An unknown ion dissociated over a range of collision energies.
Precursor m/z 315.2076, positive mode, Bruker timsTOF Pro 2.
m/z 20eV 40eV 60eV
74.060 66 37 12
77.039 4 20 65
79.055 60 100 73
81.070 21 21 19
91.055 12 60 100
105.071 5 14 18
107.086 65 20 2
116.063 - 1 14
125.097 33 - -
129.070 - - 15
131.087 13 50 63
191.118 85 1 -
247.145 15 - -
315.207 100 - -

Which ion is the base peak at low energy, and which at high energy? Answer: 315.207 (C19H27N2O2+) and 91.055 (C7H7+), respectively.
What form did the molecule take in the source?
[M+H]+
Formula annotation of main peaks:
247.145 C14H19N2O2+; 191.118 C11H15N2O+; 131.087 C10H11+; 129.070 C10H9+; 125.097 C8H13O+; 116.063 C9H8+; 107.086 C8H11+; 105.071 C8H9+
What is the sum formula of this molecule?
C19H26N2O2
Enter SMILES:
c12ccc(CNC(=O)NC3CCOC(C4CC4)C3)cc1CCC2
